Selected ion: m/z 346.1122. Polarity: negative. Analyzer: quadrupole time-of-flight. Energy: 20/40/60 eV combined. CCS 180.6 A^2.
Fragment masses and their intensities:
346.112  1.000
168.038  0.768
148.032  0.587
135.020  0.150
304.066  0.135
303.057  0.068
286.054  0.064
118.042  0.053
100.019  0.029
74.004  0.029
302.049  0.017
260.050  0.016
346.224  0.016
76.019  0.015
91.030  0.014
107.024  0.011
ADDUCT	[M-H]-
FORMULA	C16H15F2N5O2
SMILES	CC(C)Oc1ncccc1NC(=O)c1ccc2nnc(C(F)F)n2c1
